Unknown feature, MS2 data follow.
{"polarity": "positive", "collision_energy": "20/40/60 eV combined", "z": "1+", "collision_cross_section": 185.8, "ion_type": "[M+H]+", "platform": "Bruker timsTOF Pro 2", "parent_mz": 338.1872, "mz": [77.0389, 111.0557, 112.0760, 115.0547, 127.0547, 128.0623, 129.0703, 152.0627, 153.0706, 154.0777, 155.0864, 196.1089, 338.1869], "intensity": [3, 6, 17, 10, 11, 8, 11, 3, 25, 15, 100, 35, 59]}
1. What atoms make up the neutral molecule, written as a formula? C20H23N3O2
2. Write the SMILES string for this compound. n1nc(C2CN(CCc3ccc4ccccc4c3)CC(C)O2)oc1C
3. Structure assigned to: (2R,6R)-2-methyl-6-(5-methyl-1,3,4-oxadiazol-2-yl)-4-[2-(naphthalen-2-yl)ethyl]morpholine
